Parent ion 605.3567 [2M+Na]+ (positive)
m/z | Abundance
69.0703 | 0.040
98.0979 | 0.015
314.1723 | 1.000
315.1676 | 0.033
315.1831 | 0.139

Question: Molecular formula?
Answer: C17H25NO3
Question: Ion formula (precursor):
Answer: C34H50N2NaO6+
Question: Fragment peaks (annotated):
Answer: 314.1723 C17H25NNaO3+; 69.0703 C5H9+
Question: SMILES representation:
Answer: COCc1ccccc1C(=O)NC1CC(C)(OC)C1(C)C
Question: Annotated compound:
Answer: N-(3-methoxy-2,2,3-trimethylcyclobutyl)-2-(methoxymethyl)benzamide
Question: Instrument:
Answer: Bruker timsTOF Pro 2
Question: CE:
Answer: 60 eV
Question: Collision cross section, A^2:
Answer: 253.2
